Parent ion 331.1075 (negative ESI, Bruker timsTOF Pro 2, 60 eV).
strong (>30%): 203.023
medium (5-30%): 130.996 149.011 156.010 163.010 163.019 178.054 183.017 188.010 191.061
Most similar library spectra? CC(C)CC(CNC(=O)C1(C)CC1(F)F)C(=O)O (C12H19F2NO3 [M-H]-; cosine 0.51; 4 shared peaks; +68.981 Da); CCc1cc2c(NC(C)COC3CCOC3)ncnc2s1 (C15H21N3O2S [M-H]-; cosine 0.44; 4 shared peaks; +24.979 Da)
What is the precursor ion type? [M-H]-
Top-ranked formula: C15H16F4N2O2
Note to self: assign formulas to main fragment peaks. 203.023 C8H3F4N2-; 183.017 C8H2F3N2-; 163.010 C8HF2N2-
Functional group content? methoxy, aniline nitrogen, nitrile, benzene ring, trifluoromethyl, aryl fluoride
Assigned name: 5-fluoro-2-{[(4-methoxyoxan-4-yl)methyl]amino}-4-(trifluoromethyl)benzonitrile
Compound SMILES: COC1(CNc2cc(C(F)(F)F)c(F)cc2C#N)CCOCC1
